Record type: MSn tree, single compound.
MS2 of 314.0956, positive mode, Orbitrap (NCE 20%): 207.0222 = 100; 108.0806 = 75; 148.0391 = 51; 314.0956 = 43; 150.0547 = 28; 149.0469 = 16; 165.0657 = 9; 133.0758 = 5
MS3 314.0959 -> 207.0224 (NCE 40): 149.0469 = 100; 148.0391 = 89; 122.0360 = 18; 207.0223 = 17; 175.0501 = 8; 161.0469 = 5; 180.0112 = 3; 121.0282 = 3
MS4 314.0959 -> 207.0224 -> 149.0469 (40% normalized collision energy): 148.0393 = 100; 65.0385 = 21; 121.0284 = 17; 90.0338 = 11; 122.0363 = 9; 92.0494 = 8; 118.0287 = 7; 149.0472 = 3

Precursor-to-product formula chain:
C16H16N3O2S+ -(C7H9N)-> C9H7N2O2S+ -(CNS)-> C8H7NO2+
- Adduct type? [M+H]+
- Neutral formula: C16H15N3O2S
- What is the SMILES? c1c(C=NNC(=S)Nc2cccc(C)c2)ccc2c1OCO2
